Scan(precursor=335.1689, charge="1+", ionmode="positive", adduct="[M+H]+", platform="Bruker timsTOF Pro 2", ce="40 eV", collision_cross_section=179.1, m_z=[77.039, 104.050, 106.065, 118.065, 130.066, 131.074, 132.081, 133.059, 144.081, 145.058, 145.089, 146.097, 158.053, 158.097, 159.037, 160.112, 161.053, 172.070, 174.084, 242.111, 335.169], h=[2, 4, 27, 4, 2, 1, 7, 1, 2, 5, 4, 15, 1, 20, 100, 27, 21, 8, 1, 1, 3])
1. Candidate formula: C17H20F2N4O
2. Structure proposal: Cn1nc(C(=O)NCC2CCN(c3ccccc3)C2)cc1C(F)F
